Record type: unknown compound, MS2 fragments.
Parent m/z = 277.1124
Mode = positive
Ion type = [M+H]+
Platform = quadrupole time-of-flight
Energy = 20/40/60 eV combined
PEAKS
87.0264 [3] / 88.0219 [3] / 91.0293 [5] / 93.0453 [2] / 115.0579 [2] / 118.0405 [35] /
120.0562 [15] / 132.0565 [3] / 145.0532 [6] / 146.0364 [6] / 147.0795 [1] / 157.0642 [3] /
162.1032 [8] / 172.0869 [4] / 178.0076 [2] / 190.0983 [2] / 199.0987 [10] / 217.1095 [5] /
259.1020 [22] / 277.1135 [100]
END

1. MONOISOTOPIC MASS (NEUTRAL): 276.1045
2. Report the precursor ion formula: C13H17N4OS+
3. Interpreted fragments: 259.1020 C13H15N4S+; 120.0562 C6H6N3+; 118.0405 C6H4N3+
4. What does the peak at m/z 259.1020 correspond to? C13H15N4S+
5. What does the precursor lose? H2O (water) to 259.1020
6. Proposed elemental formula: C13H16N4OS
7. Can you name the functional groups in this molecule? amide; thioether; imidazole
8. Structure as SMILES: CC1(C)CN(C(=O)c2nccn3ccnc23)CCS1
